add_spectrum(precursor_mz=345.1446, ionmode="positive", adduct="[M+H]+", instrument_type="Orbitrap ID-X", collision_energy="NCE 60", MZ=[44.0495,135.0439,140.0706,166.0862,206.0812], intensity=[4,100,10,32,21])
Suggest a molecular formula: C18H20N2O5
Any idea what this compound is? 2-(benzo[d][1,3]dioxol-5-yl)-N-(2-(4-methoxy-6-methyl-2-oxopyridin-1(2H)-yl)ethyl)acetamide
Structure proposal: COc1cc(C)n(CCNC(=O)Cc2ccc3c(c2)OCO3)c(=O)c1
